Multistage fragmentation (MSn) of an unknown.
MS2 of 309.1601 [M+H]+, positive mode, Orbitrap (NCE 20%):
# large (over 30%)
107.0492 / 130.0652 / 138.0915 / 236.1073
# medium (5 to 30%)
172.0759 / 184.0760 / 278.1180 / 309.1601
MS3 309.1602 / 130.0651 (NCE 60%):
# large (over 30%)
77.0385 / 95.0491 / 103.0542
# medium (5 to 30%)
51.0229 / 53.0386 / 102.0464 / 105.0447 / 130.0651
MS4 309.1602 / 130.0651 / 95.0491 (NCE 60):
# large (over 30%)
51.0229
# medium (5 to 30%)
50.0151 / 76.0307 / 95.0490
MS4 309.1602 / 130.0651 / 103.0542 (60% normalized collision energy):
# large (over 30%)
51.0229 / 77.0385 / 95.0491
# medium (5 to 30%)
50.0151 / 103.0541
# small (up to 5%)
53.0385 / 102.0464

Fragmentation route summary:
C19H21N2O2+, minus C10H13NO2 gives C9H8N+, minus CHN gives C8H7+
{"formula": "C19H20N2O2", "smiles": "CN(Cc1cccc(O)c1)C(=O)CCc1c[nH]c2ccccc12"}
